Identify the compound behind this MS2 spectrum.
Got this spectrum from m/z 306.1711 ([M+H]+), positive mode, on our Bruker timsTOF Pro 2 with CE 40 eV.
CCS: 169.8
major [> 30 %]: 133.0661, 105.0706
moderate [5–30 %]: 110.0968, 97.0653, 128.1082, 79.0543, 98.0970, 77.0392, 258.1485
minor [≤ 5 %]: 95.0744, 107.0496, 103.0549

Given [M+H]+, one obtains M = 306.1711 - 1.0073 = 305.1638 Da.
Searched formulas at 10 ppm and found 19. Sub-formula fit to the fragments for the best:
C17H23NO4 +3.7 ppm, 100%
C15H20FN5O -4.5 ppm, 100%
C7H22ClF2N9 -5.4 ppm, 67%
C17H24ClN3 -6.7 ppm, 91%
Tie-break: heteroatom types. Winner C17H23NO4 (+3.7 ppm, RDBE 7); runner-up C15H20FN5O needs more element kinds.
MS2 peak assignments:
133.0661 C9H9O+, loss of C8H15NO3
128.1082 C7H14NO+, loss of C10H10O3
110.0968 C7H12N+, loss of C10H12O4
105.0706 C8H9+, loss of C9H15NO4
98.0970 C6H12N+, loss of C11H12O4
97.0653 C6H9O+, loss of C11H15NO3
79.0543 C6H7+, loss of C11H17NO4
Give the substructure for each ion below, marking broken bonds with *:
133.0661 *C1COc2ccccc2C1
128.1082 *N(C)CC1(*)CCOCC1
97.0653 *CC1(*)CCOCC1
79.0543 *c1ccccc1*
It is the C17H23NO4 compound drawn as CN(CC1(O)CCOCC1)C(=O)C1COc2ccccc2C1.
